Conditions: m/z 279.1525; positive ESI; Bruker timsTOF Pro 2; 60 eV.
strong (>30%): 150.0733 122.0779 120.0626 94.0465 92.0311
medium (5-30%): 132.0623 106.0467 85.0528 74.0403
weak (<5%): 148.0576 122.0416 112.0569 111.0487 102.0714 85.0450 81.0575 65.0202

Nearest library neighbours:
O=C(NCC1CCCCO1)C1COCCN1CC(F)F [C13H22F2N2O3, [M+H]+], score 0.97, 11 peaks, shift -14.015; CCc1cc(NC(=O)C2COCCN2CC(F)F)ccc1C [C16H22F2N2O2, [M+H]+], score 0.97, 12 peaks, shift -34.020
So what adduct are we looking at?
[M+H]+
Formula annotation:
C12H20F2N2O3
Determine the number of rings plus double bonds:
3
Suggested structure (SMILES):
C1(C)(O)CC(NC(=O)C2COCCN2CC(F)F)C1
